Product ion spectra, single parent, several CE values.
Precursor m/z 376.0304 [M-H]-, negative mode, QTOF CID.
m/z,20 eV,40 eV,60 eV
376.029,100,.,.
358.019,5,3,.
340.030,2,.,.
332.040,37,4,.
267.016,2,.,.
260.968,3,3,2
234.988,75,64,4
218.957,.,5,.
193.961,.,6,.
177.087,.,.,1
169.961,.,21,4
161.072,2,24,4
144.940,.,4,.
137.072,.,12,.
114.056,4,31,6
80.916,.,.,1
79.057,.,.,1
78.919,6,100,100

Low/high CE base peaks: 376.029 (C16H15BrN3O3-) / 78.919 (Br-).
Determine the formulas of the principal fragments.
332.040 C15H15BrN3O-, 234.988 C10H8BrN2-, 161.072 C9H9N2O-, 114.056 C5H8NO2-, 78.919 Br-
Formula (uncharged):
C16H16BrN3O3
Proposed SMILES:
Cc1c(C(=O)N2CCCC2C(=O)O)cnn1-c1ccc(Br)cc1
